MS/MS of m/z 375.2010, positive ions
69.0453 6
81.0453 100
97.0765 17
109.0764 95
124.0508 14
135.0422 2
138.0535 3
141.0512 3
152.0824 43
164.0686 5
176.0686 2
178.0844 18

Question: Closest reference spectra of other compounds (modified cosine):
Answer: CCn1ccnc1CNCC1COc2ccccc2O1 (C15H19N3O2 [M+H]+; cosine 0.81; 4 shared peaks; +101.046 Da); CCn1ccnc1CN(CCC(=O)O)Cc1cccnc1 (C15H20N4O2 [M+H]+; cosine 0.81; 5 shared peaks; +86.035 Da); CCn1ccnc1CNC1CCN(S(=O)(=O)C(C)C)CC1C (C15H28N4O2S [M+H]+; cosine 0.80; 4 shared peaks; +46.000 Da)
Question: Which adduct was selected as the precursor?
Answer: [M+H]+
Question: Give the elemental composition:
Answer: C17H25F3N4O2
Question: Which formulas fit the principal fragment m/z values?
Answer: 178.0844 C8H11F3N+; 164.0686 C7H9F3N+; 152.0824 C7H10N3O+; 138.0535 C5H7F3N+; 124.0508 C5H6N3O+; 109.0764 C6H9N2+; 97.0765 C5H9N2+; 69.0453 C3H5N2+
Question: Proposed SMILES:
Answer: CCn1cc(CNC(=O)N2CCC(C(F)(F)F)C3(CCOCC3)C2)cn1
Question: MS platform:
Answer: Bruker timsTOF Pro 2
Question: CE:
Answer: 60 eV
Question: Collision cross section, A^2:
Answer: 190.9
